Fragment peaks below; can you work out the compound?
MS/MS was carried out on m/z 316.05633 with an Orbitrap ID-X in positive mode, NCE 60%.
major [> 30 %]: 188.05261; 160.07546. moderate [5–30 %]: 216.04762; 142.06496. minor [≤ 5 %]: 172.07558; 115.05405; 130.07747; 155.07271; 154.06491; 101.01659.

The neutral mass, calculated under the [M+H]+ assumption, is 316.05633 - 1.0073 = 315.0491 Da.
36 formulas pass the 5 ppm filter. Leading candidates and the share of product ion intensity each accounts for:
C12H11F2N3O3S +0.4 ppm, 100%
C15H13N3OS2 -3.0 ppm, 100%
C15H10FN3O2S +4.1 ppm, 100%
C8H18N3O4PS2 +4.5 ppm, 100%
Rather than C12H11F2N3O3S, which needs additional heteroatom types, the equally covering C15H13N3OS2 is selected (-3.0 ppm, RDBE 11).
Identify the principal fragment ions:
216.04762 C12H10NOS+, loss of C3H4N2S
188.05261 C11H10NS+, loss of C4H4N2OS
142.06496 C10H8N+, loss of C5H6N2OS2
Confirmed: Cc1cc(SCC(=O)Nc2nccs2)nc2ccccc12 (C15H13N3OS2).
